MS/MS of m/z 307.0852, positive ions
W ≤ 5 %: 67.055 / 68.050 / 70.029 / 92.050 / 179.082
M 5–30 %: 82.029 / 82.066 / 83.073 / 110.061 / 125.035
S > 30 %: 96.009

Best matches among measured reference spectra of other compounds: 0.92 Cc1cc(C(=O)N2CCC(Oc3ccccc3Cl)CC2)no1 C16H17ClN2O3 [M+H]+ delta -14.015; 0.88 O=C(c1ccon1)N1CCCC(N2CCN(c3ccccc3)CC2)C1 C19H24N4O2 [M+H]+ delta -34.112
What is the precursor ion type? [M+H]+
Formula: C15H15ClN2O3
Which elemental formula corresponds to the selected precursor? C15H16ClN2O3+
Formula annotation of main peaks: 125.035 C5H5N2O2+, 110.061 C6H8NO+, 96.009 C4H2NO2+, 82.066 C5H8N+, 82.029 C4H4NO+
Record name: 4-(2-chlorophenoxy)-1-(1,2-oxazole-3-carbonyl)piperidine
Any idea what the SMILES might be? O=C(c1ccon1)N1CCC(Oc2ccccc2Cl)CC1
Which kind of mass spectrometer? Bruker timsTOF Pro 2
CE: 40 eV
CCS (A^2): 167.0
